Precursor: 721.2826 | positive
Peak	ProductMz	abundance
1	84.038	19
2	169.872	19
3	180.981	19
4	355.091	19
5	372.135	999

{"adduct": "[2M+Na]+", "neutral_mass": "349.1460", "formula": "C17H23N3O3S", "instrument": "Bruker timsTOF Pro 2", "collision_energy": "60 eV", "ccs": "278.6"}
